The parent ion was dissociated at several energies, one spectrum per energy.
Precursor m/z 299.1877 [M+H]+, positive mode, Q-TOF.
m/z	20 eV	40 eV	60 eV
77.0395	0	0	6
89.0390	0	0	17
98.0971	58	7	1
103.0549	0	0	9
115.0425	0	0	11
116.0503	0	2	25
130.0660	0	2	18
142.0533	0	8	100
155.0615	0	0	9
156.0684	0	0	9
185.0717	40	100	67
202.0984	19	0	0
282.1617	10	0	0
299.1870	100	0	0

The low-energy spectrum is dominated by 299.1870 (C17H23N4O+), the high-energy spectrum by 142.0533 (C9H6N2+).
1. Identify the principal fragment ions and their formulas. 202.0984 C11H12N3O+, 185.0717 C11H9N2O+, 142.0533 C9H6N2+, 98.0971 C6H12N+
2. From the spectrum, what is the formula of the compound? C17H22N4O
3. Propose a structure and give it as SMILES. Cc1cc(C(=O)N2CCC(N)CC2C)nn1-c1ccccc1
